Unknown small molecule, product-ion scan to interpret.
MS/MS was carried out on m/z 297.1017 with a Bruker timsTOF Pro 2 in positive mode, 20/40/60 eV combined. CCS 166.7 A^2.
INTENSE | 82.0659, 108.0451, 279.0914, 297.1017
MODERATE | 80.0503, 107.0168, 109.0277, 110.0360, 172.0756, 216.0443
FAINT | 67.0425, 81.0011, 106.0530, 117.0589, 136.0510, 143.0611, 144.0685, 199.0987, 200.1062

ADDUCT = [M+H]+
NEUTRAL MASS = 296.0943
PRECURSOR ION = C12H17N4O3S+
FRAGMENTS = 279.0914 C12H15N4O2S+; 216.0443 C7H10N3O3S+; 108.0451 C6H6NO+; 107.0168 C3H7O2S+; 82.0659 C5H8N+
NEUTRAL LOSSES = H2O (water) to 279.0914
FORMULA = C12H16N4O3S
RDBE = 7
GROUPS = amide, pyrazole
SMILES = Cn1cccc1C(=O)Nc1ccn(CCS(C)(=O)=O)n1
NAME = N-[1-(2-methanesulfonylethyl)-1H-pyrazol-3-yl]-1-methyl-1H-pyrrole-2-carboxamide
